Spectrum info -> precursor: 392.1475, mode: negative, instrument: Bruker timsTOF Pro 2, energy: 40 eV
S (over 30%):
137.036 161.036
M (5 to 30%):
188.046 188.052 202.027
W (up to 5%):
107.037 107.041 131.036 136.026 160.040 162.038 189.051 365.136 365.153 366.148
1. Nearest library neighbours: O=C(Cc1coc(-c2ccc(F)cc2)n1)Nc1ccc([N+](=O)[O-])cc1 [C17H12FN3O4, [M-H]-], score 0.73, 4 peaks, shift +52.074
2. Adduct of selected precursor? [M-H]-
3. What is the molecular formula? C19H19N7O3
4. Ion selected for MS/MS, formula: C19H18N7O3-
5. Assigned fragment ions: 188.046 C9H6N3O2-
6. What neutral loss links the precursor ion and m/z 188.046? C10H12N4O
7. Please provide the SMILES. O=C(NC1CCN(c2ncccn2)CC1)c1cnn(-c2ccc([N+](=O)[O-])cc2)c1
